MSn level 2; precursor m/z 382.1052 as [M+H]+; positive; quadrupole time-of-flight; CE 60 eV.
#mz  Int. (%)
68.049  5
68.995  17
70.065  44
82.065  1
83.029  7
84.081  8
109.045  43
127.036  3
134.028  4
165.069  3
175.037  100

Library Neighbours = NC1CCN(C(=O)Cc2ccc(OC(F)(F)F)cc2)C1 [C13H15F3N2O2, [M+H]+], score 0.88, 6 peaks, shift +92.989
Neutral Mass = 381.0970
Formula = C14H18F3N3O4S
Fragments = 175.037 C8H6F3O+, 70.065 C4H8N+, 68.995 CF3+
Smiles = CNS(=O)(=O)C1CCN(C(=O)NCc2ccc(OC(F)(F)F)cc2)C1
